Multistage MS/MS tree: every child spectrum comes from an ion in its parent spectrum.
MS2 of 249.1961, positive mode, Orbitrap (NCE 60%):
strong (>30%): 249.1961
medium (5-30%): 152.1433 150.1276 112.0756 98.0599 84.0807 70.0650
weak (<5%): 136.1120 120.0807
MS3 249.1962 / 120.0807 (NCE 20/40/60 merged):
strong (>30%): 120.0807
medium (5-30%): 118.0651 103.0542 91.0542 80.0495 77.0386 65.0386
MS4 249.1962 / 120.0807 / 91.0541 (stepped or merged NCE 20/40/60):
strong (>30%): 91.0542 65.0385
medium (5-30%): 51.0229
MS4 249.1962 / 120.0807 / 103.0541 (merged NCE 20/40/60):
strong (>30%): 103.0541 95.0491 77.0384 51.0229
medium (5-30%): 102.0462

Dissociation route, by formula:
C15H25N2O+, minus C7H15NO gives C8H10N+, minus CH3N gives C7H7+
C15H25N2O+, minus C7H15NO gives C8H10N+, minus H3N gives C8H7+
{"adduct": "[M+H]+", "formula": "C15H24N2O", "class": "Matrine alkaloids", "smiles": "O=C1CCCC2C3CCCN4CCCC(CN12)C34", "name": "Sophoridine", "reported_from": "Sophora flavescens, Sophora alopecuroides and 16 more"}
